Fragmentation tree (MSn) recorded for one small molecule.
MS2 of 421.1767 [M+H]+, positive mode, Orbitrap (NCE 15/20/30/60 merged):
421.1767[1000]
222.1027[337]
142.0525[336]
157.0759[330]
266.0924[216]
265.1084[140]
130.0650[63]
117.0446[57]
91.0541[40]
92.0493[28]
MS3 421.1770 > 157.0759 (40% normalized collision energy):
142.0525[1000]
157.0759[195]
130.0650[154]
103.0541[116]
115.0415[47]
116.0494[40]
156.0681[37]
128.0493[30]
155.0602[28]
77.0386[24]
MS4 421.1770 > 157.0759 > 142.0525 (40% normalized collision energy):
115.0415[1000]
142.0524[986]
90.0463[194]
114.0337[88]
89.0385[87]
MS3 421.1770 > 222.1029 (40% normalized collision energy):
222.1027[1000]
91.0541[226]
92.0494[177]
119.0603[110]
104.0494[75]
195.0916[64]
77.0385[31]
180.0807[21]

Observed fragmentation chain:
C25H21N6O+ -(C15H12N4O)-> C10H9N2+ -(CH3)-> C9H6N2+
C25H21N6O+ -(C11H9N3O)-> C14H12N3+
{"formula": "C25H20N6O", "smiles": "Cn1cc(C=NNC(=O)c2nc(-c3ccccc3)n(-c3ccccc3)n2)c2ccccc21", "name": "N'-[(1-methyl-1H-indol-3-yl)methylene]-1,5-diphenyl-1H-1,2,4-triazole-3-carbohydrazide"}
